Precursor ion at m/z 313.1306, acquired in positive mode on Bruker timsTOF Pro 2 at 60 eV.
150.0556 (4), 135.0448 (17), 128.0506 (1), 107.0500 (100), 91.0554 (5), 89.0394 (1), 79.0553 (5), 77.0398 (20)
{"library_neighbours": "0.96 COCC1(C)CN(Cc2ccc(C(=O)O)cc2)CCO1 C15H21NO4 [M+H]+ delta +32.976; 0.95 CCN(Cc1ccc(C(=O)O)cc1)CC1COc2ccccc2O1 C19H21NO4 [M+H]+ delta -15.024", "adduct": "[M+H]+", "neutral_mass": "312.1222", "formula": "C16H16N4O3", "smiles": "CCOC(=O)c1ccc(CNc2ncnc3onc(C)c23)cc1", "name": "ethyl 4-[({3-methyl-[1,2]oxazolo[5,4-d]pyrimidin-4-yl}amino)methyl]benzoate"}
